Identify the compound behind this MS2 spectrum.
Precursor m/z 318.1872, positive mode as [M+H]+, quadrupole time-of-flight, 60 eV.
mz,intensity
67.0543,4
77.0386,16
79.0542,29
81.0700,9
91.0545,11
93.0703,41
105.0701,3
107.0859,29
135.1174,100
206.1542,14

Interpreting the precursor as [M+H]+ gives M = 318.1872 - 1.0073, i.e. 317.1799 Da.
Accurate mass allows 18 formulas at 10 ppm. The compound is C19H24FNO2 (+2.6 ppm, 8 rings plus double bonds).
With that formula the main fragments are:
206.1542 C13H20NO+, loss of C6H5FO
107.0859 C8H11+, loss of C11H14FNO2
93.0703 C7H9+, loss of C12H16FNO2
79.0542 C6H7+, loss of C13H18FNO2
77.0386 C6H5+, loss of C13H20FNO2; phenyl
Likely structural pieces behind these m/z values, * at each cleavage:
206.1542 *CCNC(=O)C12CC3CC(CC(C3)C1)C2
79.0542 *c1ccccc1*
77.0386 *c1ccccc1*
Formula C19H24FNO2 - structure C(=O)(NCCOc1ccccc1F)C12CC3CC(CC(C3)C1)C2.
